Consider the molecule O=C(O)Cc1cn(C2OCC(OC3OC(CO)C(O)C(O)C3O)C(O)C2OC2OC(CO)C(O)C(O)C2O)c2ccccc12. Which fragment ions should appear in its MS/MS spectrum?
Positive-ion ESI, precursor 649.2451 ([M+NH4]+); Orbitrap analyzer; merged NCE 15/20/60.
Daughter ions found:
130.0651 <100> C9H8N+; 176.0709 <93> C10H10NO2+; 218.0816 <81> C12H12NO3+; 308.1134 <70> C15H18NO6+; 290.1028 <38> C15H16NO5+; 470.1657 <33> C21H28NO11+; 172.0759 <33> C11H10NO+; 85.0281 <21> C4H5O2+
